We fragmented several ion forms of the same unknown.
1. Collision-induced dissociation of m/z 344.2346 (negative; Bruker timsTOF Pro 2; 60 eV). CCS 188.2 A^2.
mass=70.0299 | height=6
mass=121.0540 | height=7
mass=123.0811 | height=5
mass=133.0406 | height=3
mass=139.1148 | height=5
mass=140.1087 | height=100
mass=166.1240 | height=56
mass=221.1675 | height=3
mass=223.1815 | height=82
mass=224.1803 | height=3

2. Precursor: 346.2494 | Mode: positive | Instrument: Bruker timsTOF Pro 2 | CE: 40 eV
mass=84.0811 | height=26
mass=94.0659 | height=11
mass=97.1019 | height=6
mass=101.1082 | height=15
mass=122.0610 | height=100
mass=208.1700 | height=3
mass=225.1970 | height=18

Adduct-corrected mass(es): 345.2419 from 344.2346 as [M-H]-, 345.2421 from 346.2494 as [M+H]+.
FORMULA	C20H31N3O2
FRAGMENTS	from the [M+H]+ precursor, 225.1970 C13H25N2O+, 122.0610 C7H8NO+, 101.1082 C5H13N2+, 94.0659 C6H8N+, 84.0811 C5H10N+
SMILES	Cc1ccc(O)c(CN2CCC(NC(=O)CC3CCCCC3)CC2)n1
